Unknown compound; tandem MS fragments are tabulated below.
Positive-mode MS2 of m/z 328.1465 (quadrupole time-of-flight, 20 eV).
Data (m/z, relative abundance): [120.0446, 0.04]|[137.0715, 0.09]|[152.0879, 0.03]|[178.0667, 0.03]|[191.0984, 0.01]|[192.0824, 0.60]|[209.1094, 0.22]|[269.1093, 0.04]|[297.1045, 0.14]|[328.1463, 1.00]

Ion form [M+H]+; neutral M computed as 328.1465 - 1.0073 = 327.1392.
How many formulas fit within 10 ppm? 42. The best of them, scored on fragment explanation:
C15H19F2N3O3 -0.7 ppm, 100%
C18H18FN3O2 +2.8 ppm, 100%
C13H19ClFN7 +5.4 ppm, 97%
C11H15F2N9O +7.5 ppm, 100%
C13H21N5O3S +8.3 ppm, 97%
Both C18H18FN3O2 and C15H19F2N3O3 annotate the same product ions, yet the formula is C18H18FN3O2 (+2.8 ppm, RDBE 11).
Top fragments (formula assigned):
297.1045 C17H14FN2O2+, loss of methylamine (CH5N)
269.1093 C16H14FN2O+, loss of C2H5NO
209.1094 C11H14FN2O+, loss of C7H5NO
192.0824 C11H11FNO+, loss of C7H8N2O
178.0667 C10H9FNO+, loss of C8H10N2O
152.0879 C9H11FN+, loss of C9H8N2O2
137.0715 C7H9N2O+, loss of C11H10FNO
120.0446 C7H6NO+, loss of C11H13FN2O
Pieces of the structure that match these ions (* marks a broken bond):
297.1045 *C(=O)CC(NC(=O)Cc1cccnc1)C(*)c1ccc(F)cc1
269.1093 *CC(NC(=O)Cc1cccnc1)C(*)c1ccc(F)cc1
209.1094 *NC1CC(=O)N(C)C1c1ccc(F)cc1
192.0824 *C1CC(=O)N(C)C1c1ccc(F)cc1
Hence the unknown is CN1C(=O)CC(NC(=O)Cc2cccnc2)C1c1ccc(F)cc1, corresponding to C18H18FN3O2.
Stereochemical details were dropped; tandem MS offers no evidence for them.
